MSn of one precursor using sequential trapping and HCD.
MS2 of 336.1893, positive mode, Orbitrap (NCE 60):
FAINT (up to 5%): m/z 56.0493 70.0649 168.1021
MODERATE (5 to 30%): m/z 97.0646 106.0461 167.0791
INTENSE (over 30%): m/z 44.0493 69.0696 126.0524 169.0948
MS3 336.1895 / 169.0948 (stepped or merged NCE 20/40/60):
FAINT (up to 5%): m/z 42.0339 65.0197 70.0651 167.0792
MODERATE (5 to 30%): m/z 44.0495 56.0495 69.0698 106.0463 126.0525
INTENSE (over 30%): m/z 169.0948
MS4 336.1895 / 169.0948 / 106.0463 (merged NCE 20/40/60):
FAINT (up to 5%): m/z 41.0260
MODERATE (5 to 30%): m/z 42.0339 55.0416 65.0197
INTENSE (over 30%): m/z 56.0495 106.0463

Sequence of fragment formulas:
C15H25F3N3O2+, minus C9H13NO2 gives C6H12F3N2+, minus C2H6FN gives C4H6F2N+
Anyone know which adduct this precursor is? [M+H]+
Provide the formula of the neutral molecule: C15H24F3N3O2
Canonical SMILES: CC(NC(=O)C1CCCC1)C(=O)N1CCN(CC(F)(F)F)CC1
